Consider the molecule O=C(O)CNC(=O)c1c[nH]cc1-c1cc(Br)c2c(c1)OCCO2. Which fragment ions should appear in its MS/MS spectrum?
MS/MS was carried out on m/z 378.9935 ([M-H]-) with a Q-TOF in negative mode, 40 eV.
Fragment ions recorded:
strong (>30%): 100.004 249.949
medium (5-30%): 74.025 78.921 247.971 277.985
weak (<5%): 170.063
